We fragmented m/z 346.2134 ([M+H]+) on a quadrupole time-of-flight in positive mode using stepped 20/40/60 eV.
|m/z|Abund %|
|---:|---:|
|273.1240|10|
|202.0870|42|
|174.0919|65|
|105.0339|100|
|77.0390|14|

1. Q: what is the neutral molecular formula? C19H27N3O3
2. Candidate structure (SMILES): CCN(CC)C(=O)CN(C)C(=O)C1CCCN1C(=O)c1ccccc1
